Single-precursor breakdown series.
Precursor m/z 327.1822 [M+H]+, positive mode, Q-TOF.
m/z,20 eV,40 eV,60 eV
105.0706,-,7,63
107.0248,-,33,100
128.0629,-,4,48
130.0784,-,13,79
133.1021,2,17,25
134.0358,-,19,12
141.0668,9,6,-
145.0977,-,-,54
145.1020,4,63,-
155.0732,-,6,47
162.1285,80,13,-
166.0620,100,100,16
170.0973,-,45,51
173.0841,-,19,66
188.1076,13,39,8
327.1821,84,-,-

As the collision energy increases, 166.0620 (C7H8N3O2+) gives way to 107.0248 (C5H3N2O+) as the dominant ion.
1. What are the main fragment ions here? 188.1076 C12H14NO+, 173.0841 C9H9N4+, 170.0973 C12H12N+, 166.0620 C7H8N3O2+, 162.1285 C11H16N+, 155.0732 C11H9N+, 145.1020 C11H13+, 134.0358 C6H4N3O+
2. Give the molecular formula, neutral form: C18H22N4O2
3. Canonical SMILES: COCc1cc(NC(=O)N2CCc3c(C)cc(C)cc3C2)ncn1
